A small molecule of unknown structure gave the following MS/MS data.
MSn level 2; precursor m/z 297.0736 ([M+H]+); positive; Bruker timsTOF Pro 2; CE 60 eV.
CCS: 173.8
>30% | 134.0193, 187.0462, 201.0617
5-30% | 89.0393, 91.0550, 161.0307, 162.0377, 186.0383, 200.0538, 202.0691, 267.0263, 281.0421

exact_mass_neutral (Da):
296.0653
Deduce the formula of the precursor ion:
C13H17N2O2S2+
Formula:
C13H16N2O2S2
Functional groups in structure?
sulfonamide; benzene ring; thiazole
Which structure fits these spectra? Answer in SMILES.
CC(C)(C)c1nc(-c2ccc(S(N)(=O)=O)cc2)cs1
